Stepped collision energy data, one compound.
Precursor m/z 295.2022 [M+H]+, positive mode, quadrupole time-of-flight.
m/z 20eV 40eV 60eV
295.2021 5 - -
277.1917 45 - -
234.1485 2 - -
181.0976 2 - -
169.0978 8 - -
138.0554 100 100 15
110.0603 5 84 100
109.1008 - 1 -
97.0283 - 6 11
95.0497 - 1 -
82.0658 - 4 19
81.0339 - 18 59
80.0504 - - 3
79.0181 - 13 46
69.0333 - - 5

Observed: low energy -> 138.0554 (C7H8NO2+) base peak; high energy -> 110.0603 (C6H8NO+) base peak.
Question: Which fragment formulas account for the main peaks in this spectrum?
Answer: 277.1917 C16H25N2O2+, 138.0554 C7H8NO2+, 110.0603 C6H8NO+, 97.0283 C5H5O2+, 82.0658 C5H8N+, 81.0339 C5H5O+, 79.0181 C5H3O+
Question: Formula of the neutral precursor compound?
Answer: C16H26N2O3
Question: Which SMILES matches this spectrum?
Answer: CNC(=O)c1ccc(CN(C)CC2(O)CCC(C)CC2)o1
